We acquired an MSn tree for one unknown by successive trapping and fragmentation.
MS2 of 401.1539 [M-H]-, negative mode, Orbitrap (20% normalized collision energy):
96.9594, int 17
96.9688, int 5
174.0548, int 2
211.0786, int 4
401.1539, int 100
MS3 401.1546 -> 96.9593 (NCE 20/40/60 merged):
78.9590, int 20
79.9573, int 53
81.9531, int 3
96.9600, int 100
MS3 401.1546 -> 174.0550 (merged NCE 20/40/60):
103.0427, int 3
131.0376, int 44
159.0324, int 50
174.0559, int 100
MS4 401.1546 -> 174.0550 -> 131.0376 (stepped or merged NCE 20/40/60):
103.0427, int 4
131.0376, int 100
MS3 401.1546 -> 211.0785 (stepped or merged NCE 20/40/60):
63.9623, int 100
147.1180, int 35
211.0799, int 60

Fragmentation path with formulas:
C21H25N2O4S- -(C11H17NO2S)-> C10H8NO2- -(C2H3O)-> C8H5NO-
C21H25N2O4S- -(C10H10N2O2)-> C11H15O2S-
Q: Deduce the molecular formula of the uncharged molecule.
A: C21H26N2O4S
Q: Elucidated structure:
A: Cc1c(C)c(C)c(S(=O)(=O)Nc2ccc3c(c2)C(=O)N(C)CCO3)c(C)c1C
